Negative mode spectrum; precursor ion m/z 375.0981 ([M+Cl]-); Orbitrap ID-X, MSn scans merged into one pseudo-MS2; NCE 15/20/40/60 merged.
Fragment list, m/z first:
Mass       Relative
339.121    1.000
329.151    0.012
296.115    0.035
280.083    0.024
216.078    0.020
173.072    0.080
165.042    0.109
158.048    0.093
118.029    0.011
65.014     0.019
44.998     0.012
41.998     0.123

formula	C16H16N6O3
smiles	COc1cccc(-c2cc(C(=O)Nc3cnn(CC(N)=O)c3)[nH]n2)c1
